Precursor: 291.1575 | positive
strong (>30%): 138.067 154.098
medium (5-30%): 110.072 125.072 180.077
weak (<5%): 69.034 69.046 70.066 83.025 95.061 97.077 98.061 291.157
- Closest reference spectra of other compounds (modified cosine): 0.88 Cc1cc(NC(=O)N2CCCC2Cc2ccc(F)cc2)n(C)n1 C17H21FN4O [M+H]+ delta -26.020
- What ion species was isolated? [M+H]+
- Anyone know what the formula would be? C13H18N6O2
- Any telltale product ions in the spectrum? 70.066 = pyrrolinium (proline/pyrrolidine immonium)
- 2D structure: Cc1noc(C2CCN(C(=O)Nc3cc(C)n(C)n3)C2)n1
- Instrument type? Bruker timsTOF Pro 2
- Which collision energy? stepped 20/40/60 eV
- Collision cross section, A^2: 172.7
